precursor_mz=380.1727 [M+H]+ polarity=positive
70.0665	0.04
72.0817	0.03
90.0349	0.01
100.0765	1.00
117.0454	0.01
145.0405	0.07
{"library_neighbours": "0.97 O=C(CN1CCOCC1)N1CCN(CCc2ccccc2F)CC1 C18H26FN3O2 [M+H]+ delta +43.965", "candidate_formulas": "C17H28ClF2N3S (-1.7 ppm), C19H26ClN3O3 (-2.2 ppm), C20H21N5O3 (+2.6 ppm), C20H29NO2S2 (+3.8 ppm), C18H31Cl2NO3 (-7.1 ppm); 76 CHNOPSFCl formulas within 10 ppm", "formula": "C20H21N5O3", "smiles": "O=C(Nc1ccc(NC(=O)CN2CCOCC2)cc1)c1n[nH]c2ccccc12", "instrument": "Bruker timsTOF Pro 2", "collision_energy": "60 eV", "ccs": "205.4"}
